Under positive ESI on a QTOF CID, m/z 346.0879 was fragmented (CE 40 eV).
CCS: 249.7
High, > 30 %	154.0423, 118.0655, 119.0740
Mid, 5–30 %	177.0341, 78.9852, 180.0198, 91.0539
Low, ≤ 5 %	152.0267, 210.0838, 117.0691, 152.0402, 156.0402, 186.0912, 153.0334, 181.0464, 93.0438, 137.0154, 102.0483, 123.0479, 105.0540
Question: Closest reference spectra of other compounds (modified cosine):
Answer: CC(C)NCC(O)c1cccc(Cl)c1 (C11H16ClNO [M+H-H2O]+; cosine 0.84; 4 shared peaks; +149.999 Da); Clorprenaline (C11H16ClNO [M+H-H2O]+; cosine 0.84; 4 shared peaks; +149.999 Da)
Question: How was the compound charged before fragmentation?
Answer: [M+H]+
Question: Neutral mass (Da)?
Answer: 345.0802
Question: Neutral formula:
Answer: C15H20ClNO4S
Question: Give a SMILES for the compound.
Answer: CC1(C)COC(c2cccc(Cl)c2)CN1C(=O)CS(C)(=O)=O
